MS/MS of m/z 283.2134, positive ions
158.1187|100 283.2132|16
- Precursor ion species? [M+H]+
- Neutral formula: C14H26N4O2
- Sum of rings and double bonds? 4
- Substructure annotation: methoxy; tertiary amine; pyrrolidine
- Output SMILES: c1(CN2CC(OC)CC2COC)nnc(C)n1CCC
- Instrument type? Bruker timsTOF Pro 2
- CE: 20 eV
- Collision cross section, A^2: 164.8
